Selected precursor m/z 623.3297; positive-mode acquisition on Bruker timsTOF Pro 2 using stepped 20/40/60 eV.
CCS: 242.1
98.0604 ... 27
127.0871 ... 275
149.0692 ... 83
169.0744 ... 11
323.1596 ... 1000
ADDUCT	[2M+Na]+
FORMULA	C15H20N6O
FRAGMENTS	323.1596 C15H20N6NaO+; 149.0692 C6H10N2NaO+; 127.0871 C6H11N2O+
SMILES	c1ccc(C)c(-n2nnnc2CN2CCC(C(N)=O)C2)c1C
